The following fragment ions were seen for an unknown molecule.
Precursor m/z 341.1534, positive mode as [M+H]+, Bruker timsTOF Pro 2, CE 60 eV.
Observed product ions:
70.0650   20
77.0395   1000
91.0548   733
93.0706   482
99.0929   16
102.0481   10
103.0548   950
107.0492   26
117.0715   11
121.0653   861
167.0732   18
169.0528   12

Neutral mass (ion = [M+H]+): 341.1534 - 1.0073 = 340.1461 Da.
Entry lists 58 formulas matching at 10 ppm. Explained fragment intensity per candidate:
C16H24N2O4S +1.3 ppm, 100%
C19H21ClN4 +1.9 ppm, 100%
C17H20N6S -2.6 ppm, 100%
C18H26Cl2N2 -3.5 ppm, 100%
C16H24N2O4S or C19H21ClN4? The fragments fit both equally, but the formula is C16H24N2O4S (+1.3 ppm, RDBE 6).
What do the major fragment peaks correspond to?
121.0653 C8H9O+, loss of C8H16N2O3S
103.0548 C8H7+, loss of C8H18N2O4S
93.0706 C7H9+, loss of C9H16N2O4S
91.0548 C7H7+, loss of C9H18N2O4S; benzyl/tropylium
77.0395 C6H5+, loss of C10H20N2O4S; phenyl
Explained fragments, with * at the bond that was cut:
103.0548 *CCc1ccc(*)cc1
93.0706 *Cc1ccc(*)cc1
91.0548 *Cc1ccc(*)cc1
77.0395 *c1ccc(*)cc1
Conclusion: 2-methyl-1,1-dioxo-N-{2-[4-(propan-2-yloxy)phenyl]ethyl}-1lambda6,2-thiazolidine-5-carboxamide, C16H24N2O4S, CC(C)Oc1ccc(CCNC(=O)C2CCN(C)S2(=O)=O)cc1.
